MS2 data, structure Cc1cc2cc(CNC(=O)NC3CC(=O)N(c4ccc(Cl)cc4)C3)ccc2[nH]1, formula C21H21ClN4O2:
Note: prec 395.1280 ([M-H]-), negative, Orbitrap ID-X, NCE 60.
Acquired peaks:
[41.998, 8](CNO-) [52.019, 5](C3H2N-) [59.024, 9](CH3N2O-) [174.055, 7] [192.021, 100] [193.017, 3](C9H6ClN2O-)
